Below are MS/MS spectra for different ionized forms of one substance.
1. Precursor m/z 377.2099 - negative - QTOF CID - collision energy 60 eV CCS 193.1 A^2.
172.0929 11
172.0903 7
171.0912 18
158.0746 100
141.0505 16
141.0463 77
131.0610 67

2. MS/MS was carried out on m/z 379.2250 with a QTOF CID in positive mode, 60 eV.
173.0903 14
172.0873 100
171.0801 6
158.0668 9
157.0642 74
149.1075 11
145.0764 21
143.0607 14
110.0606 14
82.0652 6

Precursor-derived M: 378.2172 from 377.2099 as [M-H]-; 378.2177 from 379.2250 as [M+H]+.
So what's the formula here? C21H26N6O
Annotate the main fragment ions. from the [M-H]- precursor, 171.0912 C11H11N2-; 141.0463 C9H5N2-; 131.0610 C8H7N2-
Resolved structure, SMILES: Cc1nn(C)c(C)c1C1C(CNc2ncnc3c(C)cccc23)CC(=O)N1C
